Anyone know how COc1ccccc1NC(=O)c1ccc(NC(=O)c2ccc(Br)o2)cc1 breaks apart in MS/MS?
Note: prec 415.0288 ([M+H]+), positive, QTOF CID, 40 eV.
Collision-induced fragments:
intense [>30%]: 121.0289 [C7H5O2+]	291.9607 [C12H7BrNO3+]
moderate [5-30%]: 93.0337 [C6H5O+]	172.9240 [C5H2BrO2+]
faint [<5%]: 171.9398 [C5H3BrNO+]	173.9338 [C5H3BrO2+]
CCS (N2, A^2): 196.4
